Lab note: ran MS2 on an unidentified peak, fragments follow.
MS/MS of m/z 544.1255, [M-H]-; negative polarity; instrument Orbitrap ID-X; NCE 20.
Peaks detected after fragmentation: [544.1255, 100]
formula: C25H22F3N5O4S
rdbe: 16
class: Organoheterocyclic compounds > Pyridines and derivatives > Pyrazolylpyridines
smiles: Cc1c(-c2ccnn2C)cc(C(=O)NCc2ccc(S(C)(=O)=O)cn2)c(=O)n1-c1cccc(C(F)(F)F)c1
